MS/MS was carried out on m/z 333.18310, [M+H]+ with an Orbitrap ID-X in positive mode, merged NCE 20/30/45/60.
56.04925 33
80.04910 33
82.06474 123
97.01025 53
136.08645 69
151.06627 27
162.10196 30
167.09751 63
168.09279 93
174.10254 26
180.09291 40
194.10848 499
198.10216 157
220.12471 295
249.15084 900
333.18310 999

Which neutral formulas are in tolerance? C16H21FN6O (-0.8 ppm), C16H29O5P (+1.7 ppm), C15H25FN2O5 (+3.2 ppm); 17 CHNOPSFCl formulas within 5 ppm. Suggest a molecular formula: C16H21FN6O. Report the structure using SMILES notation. Cc1nnc(CN2CCN(c3nc(C4CC4)nc(C)c3F)CC2)o1.
